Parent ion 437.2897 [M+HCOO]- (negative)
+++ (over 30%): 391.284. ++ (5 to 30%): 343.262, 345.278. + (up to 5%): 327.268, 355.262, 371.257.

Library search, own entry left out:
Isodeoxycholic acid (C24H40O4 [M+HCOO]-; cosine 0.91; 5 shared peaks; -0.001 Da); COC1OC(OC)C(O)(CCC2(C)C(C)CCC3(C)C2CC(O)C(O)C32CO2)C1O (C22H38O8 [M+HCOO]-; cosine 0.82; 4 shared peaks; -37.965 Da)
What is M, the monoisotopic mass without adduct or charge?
392.2927
Which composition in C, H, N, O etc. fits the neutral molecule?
C24H40O4
Elemental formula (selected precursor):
C25H41O6-
Peak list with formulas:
391.284 C24H39O4-; 345.278 C23H37O2-; 343.262 C23H35O2-
Neutral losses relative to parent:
CH2O2 (formic acid from the adduct) to 391.284
Assigned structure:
C1(O)CCC2(C)C(CCC3C2CC(O)C2(C)C(C(C)CCC(=O)O)CCC32)C1
Give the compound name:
Deoxycholic acid
Instrument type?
Orbitrap ID-X, MSn scans merged into one pseudo-MS2
Which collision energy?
merged NCE 15/20/40/60
